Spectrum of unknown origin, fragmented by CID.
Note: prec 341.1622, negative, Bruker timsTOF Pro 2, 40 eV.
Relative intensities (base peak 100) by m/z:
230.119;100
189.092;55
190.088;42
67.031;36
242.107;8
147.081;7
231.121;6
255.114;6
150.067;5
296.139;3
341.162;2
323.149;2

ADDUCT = [M-H]-
NEUTRAL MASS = 342.1692
PRECURSOR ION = C18H21N4O3-
FRAGMENTS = 255.114 C15H15N2O2-; 242.107 C14H14N2O2-; 230.119 C14H16NO2-; 190.088 C11H12NO2-; 150.067 C7H8N3O-; 147.081 C10H11O-; 67.031 C3H3N2-
FORMULA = C18H22N4O3
RDBE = 10
GROUPS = amide, benzene ring, pyrazole
SMILES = CC1(C)Cc2cc(C(=O)NC(C)(Cn3cccn3)C(N)=O)ccc2O1
